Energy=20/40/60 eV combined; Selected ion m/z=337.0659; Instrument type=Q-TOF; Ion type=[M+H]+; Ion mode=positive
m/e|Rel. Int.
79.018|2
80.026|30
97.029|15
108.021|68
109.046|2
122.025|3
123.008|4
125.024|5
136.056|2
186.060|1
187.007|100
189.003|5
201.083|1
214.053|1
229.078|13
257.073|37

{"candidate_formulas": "C15H13FN2O4S (+1.8 ppm), C16H14FO5P (+6.9 ppm), C15H16ClF3OS (+7.1 ppm), C12H13N6O2PS (+8.3 ppm); 114 CHNOPSFCl formulas within 10 ppm", "formula": "C15H13FN2O4S", "name": "3-(4-fluoro-3-methylphenyl)-5-[5-(methanesulfonylmethyl)furan-2-yl]-1,2,4-oxadiazole", "smiles": "Cc1cc(-c2noc(-c3ccc(CS(C)(=O)=O)o3)n2)ccc1F"}
